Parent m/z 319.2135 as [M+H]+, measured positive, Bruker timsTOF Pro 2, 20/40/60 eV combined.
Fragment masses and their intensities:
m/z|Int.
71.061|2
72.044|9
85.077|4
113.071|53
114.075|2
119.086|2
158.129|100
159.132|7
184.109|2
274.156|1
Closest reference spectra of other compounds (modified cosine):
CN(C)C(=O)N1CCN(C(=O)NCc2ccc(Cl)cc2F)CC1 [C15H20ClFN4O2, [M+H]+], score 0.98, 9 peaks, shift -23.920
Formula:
C17H26N4O2
What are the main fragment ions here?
158.129 C7H16N3O+, 113.071 C5H9N2O+, 85.077 C4H9N2+, 72.044 C3H6NO+
Identify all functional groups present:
urea; benzene ring; piperazine
SMILES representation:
Cc1cccc(CCNC(=O)N2CCN(C(=O)N(C)C)CC2)c1
